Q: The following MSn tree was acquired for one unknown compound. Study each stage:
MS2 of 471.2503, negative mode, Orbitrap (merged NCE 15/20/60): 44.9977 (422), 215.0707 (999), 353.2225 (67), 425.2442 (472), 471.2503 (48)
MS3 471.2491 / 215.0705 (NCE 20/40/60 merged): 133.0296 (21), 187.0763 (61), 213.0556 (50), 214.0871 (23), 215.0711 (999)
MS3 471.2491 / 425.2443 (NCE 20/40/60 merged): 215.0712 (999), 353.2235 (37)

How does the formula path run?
C26H35N2O6-, minus C13H24N2O3 gives C13H11O3-
C26H35N2O6-, minus CH2O2 gives C25H33N2O4-
adduct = [M+HCOO]-
formula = C25H34N2O4
smiles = Cc1cc(OC(C)C(=O)NC2CC(C)(C)NC(C)(C)C2)c2c3c(c(=O)oc2c1)CCC3
